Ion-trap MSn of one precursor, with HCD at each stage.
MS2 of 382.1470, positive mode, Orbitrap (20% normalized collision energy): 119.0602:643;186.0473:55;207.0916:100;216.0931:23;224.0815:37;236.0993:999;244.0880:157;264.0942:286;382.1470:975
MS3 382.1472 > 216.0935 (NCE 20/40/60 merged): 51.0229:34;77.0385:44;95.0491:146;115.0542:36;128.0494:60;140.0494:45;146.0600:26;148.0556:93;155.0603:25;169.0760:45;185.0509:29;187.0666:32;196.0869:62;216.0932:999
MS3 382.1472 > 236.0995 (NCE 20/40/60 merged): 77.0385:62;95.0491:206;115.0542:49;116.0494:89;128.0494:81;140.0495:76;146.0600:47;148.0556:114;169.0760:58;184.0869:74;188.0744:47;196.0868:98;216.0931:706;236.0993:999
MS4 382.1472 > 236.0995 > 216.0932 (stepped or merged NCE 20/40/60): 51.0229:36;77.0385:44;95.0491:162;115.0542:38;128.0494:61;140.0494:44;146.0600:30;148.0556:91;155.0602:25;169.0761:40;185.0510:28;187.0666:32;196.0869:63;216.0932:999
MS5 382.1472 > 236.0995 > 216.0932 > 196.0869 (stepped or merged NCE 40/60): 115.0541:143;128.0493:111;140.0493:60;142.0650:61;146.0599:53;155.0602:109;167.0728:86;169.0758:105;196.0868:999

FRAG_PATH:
C20H18F2N5O+ -(C8H7FN2O)-> C12H11FN3+
C20H18F2N5O+ -(C8H6N2O)-> C12H12F2N3+ -(FH)-> C12H11FN3+ -(FH)-> C12H10N3+
Question: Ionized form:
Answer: [M+H]+
Question: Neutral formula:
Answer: C20H17F2N5O
Question: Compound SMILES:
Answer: Cn1ncc(NC(=O)C(c2ccccc2)n2cnc3ccccc32)c1C(F)F
